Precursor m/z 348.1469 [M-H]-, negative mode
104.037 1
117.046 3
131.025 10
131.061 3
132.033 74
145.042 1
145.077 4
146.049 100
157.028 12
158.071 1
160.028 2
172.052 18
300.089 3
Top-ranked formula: C19H19N5O2
Annotate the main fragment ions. 172.052 C9H6N3O-, 145.077 C9H9N2-, 131.025 C7H3N2O-
Total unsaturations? 13
In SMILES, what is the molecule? Cc1cccc2nc(CNC(=O)c3ccc4c(c3)[nH]c(=O)n4C)n(C)c12
Putative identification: N-[(1,7-dimethyl-1H-1,3-benzodiazol-2-yl)methyl]-1-methyl-2-oxo-2,3-dihydro-1H-1,3-benzodiazole-5-carboxamide
MS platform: Bruker timsTOF Pro 2
Collision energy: 60 eV
CCS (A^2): 197.2
